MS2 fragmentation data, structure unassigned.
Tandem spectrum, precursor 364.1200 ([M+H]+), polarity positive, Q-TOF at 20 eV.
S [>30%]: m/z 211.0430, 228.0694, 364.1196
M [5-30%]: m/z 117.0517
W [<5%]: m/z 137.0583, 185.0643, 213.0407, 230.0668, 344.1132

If [M+H]+ is correct, the neutral compound is 364.1200 - 1.0073 = 363.1127 Da.
10 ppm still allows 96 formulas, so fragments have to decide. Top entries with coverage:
C16H18ClF4N3 +0.5 ppm, 100%
C19H14FN5O2 -1.2 ppm, 100%
C16H20F3NO3S +3.1 ppm, 100%
Equally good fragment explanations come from C16H20F3NO3S and C16H18ClF4N3. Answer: C16H20F3NO3S, with +3.1 ppm error and RDBE 6.
My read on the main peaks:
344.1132 C16H20F2NO3S+, loss of hydrogen fluoride (FH)
228.0694 C10H14NO3S+, loss of C6H7F3
211.0430 C10H11O3S+, loss of C6H10F3N
137.0583 C6H8F3+, loss of C10H13NO3S
117.0517 C6H7F2+, loss of C10H14FNO3S
Substructure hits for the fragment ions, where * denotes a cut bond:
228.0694 *NC(=O)c1cc(S(C)(=O)=O)cc(C)c1C
211.0430 *C(=O)c1cc(S(C)(=O)=O)cc(C)c1C
137.0583 *C(C)(C1CC1)C(F)(F)F
The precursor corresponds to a C16H20F3NO3S species with structure Cc1cc(S(C)(=O)=O)cc(C(=O)NC(C)(C2CC2)C(F)(F)F)c1C.
